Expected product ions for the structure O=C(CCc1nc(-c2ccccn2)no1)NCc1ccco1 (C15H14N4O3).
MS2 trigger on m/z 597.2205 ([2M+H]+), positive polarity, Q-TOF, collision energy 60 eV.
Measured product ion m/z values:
**S over 30%** 81.034 [C5H5O+]
**M 5 to 30%** 120.055 [C6H6N3+], 174.067 [C9H8N3O+], 202.061 [C10H8N3O2+]
